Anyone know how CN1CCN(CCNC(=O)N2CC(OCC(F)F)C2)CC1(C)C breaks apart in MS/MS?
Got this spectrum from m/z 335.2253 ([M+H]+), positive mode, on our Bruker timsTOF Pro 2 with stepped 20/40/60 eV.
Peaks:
# Peak m/z;Relative intensity;ion
99.056;21;C4H7N2O+
141.104;7;C7H13N2O+
167.119;7;
198.161;86;C10H20N3O+
207.095;77;C8H13F2N2O2+
335.226;100;C15H29F2N4O2+
